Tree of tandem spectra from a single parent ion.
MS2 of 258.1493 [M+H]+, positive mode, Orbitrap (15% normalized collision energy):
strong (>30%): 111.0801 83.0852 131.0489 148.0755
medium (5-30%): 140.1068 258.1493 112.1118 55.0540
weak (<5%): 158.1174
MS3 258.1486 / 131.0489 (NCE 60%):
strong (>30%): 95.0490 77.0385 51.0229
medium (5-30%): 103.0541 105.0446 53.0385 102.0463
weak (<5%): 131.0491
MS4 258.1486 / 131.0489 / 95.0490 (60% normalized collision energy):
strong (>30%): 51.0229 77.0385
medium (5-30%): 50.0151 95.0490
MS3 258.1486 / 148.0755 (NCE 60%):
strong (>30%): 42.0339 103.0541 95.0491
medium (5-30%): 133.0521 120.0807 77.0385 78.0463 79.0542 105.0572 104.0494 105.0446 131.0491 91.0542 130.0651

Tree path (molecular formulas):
C16H20NO2+, minus C7H13NO gives C9H7O+, minus C3 gives C6H7O+
C16H20NO2+, minus C7H10O gives C9H10NO+
Determine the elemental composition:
C16H19NO2
Proposed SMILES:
CC1(C)CC(C(=O)NCc2coc3ccccc23)C1
